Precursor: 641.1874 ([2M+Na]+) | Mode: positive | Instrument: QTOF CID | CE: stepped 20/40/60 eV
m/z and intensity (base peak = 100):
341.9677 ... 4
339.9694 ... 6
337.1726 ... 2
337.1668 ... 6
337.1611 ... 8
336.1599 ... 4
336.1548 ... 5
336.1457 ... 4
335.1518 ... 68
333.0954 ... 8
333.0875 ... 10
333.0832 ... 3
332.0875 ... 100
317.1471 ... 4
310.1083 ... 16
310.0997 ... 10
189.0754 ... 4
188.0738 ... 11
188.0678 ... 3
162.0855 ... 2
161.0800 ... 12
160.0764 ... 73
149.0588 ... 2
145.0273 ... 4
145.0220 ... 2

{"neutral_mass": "309.0977", "formula": "C16H14F3NO2", "precursor_ion": "C32H28F6N2NaO4+", "name": "3-(hydroxymethyl)-4-methyl-N-[(2,4,6-trifluorophenyl)methyl]benzamide", "smiles": "c1(F)cc(F)cc(F)c1CNC(=O)c1ccc(C)c(CO)c1"}
